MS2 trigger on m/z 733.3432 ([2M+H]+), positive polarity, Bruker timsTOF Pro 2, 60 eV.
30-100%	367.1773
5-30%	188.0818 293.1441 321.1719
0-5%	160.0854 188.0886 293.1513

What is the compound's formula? C20H22N4O3
Give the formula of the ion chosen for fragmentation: C40H45N8O6+
Which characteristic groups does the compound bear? carboxylic acid; amide; benzene ring; pyridine; pyrazole
Proposed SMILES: Cc1cc(C(=O)Nc2ccc(CC(C)C(=O)O)cc2)c2c(C)nn(C)c2n1
